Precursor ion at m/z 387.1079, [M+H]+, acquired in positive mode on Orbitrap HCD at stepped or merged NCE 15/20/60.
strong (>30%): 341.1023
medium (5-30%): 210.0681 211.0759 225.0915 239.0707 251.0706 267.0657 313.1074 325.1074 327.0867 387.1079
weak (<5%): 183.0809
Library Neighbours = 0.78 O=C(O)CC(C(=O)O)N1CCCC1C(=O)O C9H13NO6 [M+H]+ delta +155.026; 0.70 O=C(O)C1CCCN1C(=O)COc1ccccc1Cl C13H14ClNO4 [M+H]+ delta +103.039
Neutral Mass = 386.1002
Candidate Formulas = C20H18O8 (+1.2 ppm), C17H19FO9 (-1.8 ppm), C14H20ClN6O3P (-4.3 ppm); 83 CHNOPSFCl formulas within 5 ppm
Formula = C20H18O8
Fragments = 341.1023 C19H17O6+; 327.0867 C18H15O6+; 267.0657 C16H11O4+
Name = 7-[3,5-dihydroxy-4-(4-hydroxyphenyl)-2-methoxyphenyl]-3-methoxy-3,4-dihydrooxepine-2,5-dione
Smiles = COc1c(C2=CC(=O)CC(OC)C(=O)O2)cc(O)c(-c2ccc(O)cc2)c1O
